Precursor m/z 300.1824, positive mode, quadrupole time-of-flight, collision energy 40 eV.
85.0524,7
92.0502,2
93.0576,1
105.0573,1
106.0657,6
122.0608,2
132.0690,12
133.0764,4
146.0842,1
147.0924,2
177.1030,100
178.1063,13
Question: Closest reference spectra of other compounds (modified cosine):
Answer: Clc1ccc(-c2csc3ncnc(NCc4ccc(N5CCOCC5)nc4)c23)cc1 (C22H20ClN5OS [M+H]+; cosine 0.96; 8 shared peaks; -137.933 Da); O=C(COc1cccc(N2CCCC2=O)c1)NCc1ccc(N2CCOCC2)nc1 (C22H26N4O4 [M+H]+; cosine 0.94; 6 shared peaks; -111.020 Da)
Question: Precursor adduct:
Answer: [M+H]+
Question: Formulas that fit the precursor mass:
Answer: C16H21N5O (+1.7 ppm), C8H25N7O3S (+3.9 ppm), C10H23F2N5O3 (-5.9 ppm); 17 CHNOPSFCl formulas within 10 ppm
Question: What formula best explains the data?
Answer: C16H21N5O
Question: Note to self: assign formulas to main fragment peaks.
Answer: 177.1030 C10H13N2O+, 133.0764 C8H9N2+, 132.0690 C8H8N2+
Question: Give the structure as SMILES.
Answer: Cc1cc(NCc2ccc(N3CCOCC3)nc2)nc(C)n1
